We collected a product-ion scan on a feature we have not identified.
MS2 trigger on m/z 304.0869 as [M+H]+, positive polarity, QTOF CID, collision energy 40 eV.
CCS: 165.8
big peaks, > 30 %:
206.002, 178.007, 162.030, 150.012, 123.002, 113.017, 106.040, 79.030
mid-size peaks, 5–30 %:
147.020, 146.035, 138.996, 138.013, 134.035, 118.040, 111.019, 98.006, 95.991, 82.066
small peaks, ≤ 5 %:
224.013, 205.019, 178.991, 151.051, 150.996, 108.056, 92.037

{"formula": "C13H13N5O2S", "smiles": "CCC(CC#N)NC(=O)c1coc(Sc2ncccn2)n1", "name": "N-(1-cyanobutan-2-yl)-2-(pyrimidin-2-ylsulfanyl)-1,3-oxazole-4-carboxamide"}
